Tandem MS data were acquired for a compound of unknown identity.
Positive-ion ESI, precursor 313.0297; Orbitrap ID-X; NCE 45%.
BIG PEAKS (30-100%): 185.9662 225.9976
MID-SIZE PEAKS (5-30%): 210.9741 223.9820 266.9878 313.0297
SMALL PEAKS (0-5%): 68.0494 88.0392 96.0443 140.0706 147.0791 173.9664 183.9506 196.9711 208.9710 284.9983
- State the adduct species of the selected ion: [M+H]+
- Losses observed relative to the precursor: C2H4 (ethylene) to 284.9983
- Neutral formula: C11H13BrN4O2
- SMILES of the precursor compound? O=C1OCCN1C1CCN(c2ncc(Br)cn2)C1
